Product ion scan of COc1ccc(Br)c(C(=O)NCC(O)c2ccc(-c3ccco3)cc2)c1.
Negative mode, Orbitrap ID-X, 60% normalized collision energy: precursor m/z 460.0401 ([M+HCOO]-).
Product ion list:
78.918:999 44.998:728 41.998:186[CNO-] 143.049:55 200.070:29
